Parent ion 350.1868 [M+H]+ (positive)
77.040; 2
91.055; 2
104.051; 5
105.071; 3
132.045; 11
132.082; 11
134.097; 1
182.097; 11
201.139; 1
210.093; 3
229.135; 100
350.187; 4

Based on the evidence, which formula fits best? C21H23N3O2. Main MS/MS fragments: 229.135 C14H17N2O+; 182.097 C13H12N+; 132.082 C9H10N+. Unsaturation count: 12. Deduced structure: C=CCN1CCC(NC(C(=O)Nc2ccccc2)c2ccccc2)C1=O. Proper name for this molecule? 2-{[2-oxo-1-(prop-2-en-1-yl)pyrrolidin-3-yl]amino}-N,2-diphenylacetamide. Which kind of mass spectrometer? Bruker timsTOF Pro 2. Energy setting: 20/40/60 eV combined. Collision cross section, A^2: 190.0.
